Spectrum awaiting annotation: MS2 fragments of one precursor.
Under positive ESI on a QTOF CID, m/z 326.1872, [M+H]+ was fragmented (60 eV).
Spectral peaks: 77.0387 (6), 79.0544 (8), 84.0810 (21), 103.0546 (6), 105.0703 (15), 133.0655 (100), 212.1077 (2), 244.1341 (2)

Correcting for [M+H]+, the parent compound comes out at 326.1872 - 1.0073 = 325.1799 Da.
formula_candidates=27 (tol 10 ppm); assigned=C19H23N3O2; error=+2.8 ppm; rdbe=10
Peak-by-peak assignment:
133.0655 C9H9O+, loss of C10H15N3O
105.0703 C8H9+, loss of C11H15N3O2
84.0810 C5H10N+, loss of C14H14N2O2
79.0544 C6H7+, loss of C13H17N3O2
77.0387 C6H5+, loss of C13H19N3O2; phenyl
Observed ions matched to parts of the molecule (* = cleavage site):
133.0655 *Cc1ccc2c(c1)CCO2
84.0810 *CC1CCCN1*
Candidate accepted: Cc1cnn(CC2CCCN2C(=O)Cc2ccc3c(c2)CCO3)c1, C19H23N3O2.
